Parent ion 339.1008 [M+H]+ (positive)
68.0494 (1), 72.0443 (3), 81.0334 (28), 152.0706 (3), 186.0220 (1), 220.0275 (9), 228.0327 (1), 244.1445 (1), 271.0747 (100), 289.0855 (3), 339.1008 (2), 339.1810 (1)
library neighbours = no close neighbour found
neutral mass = 338.0936
formula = C15H18N2O5S
fragments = 271.0747 C11H15N2O4S+; 81.0334 C5H5O+; 72.0443 C3H6NO+
smiles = CN(C)C(=O)c1ccc(S(=O)(=O)N(Cc2ccco2)C2CC2)o1
instrument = Orbitrap ID-X
collision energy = NCE 15
